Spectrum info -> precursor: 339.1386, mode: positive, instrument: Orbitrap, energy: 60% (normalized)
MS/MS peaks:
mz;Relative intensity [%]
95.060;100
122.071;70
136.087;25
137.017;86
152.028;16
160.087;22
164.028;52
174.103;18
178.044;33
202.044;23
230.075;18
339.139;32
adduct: [M+H]+
formula: C17H18N6S
smiles: C1C2CN(c3nc4cnccc4s3)CC2CN1c1ncncc1C
